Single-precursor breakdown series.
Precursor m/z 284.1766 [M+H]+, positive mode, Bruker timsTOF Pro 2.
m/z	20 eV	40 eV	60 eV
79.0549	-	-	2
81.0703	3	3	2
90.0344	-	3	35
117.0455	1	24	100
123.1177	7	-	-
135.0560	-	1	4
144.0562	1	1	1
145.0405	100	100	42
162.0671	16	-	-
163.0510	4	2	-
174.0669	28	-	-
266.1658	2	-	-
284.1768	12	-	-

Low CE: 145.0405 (C8H5N2O+) most intense. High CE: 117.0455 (C7H5N2+) most intense.
- Give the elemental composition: C17H21N3O
- What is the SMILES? CC(C)C1N(C(=O)c2cccc3[nH]cnc23)CC12CCC2
